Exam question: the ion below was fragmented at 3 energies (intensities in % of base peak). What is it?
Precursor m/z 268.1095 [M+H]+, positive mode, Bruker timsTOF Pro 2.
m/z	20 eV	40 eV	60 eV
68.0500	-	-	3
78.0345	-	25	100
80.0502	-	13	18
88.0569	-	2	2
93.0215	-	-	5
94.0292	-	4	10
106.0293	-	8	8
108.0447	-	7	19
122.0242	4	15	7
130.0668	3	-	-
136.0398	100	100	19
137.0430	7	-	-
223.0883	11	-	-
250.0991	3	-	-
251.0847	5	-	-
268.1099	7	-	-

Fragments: 223.0883 C11H12FN2O2+, 136.0398 C7H6NO2+, 122.0242 C6H4NO2+, 108.0447 C6H6NO+
Formula: C12H14FN3O3
Name: (2S,4R)-4-fluoro-1-(2-methoxypyridine-3-carbonyl)pyrrolidine-2-carboxamide
Smiles: c1(C(=O)N2CC(F)CC2C(N)=O)cccnc1OC
